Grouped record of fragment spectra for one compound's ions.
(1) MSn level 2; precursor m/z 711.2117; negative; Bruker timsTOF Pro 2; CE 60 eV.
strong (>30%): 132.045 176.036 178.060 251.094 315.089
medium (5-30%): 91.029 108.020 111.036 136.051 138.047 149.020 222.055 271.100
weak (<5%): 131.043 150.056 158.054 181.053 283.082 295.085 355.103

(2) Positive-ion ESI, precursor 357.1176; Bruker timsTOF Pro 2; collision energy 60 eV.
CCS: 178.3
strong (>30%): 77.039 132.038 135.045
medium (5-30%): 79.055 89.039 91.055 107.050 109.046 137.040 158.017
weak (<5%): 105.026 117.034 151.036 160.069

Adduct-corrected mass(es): 356.1095 from 711.2117 as [2M-H]-; 356.1103 from 357.1176 as [M+H]+.
What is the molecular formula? C15H15F3N4O3. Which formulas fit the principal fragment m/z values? from the [M+H]+ precursor, 89.039 C7H5+; 79.055 C6H7+; 77.039 C6H5+. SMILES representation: CCn1ncc(NC(=O)NCc2cccc(C(=O)O)c2)c1C(F)(F)F.
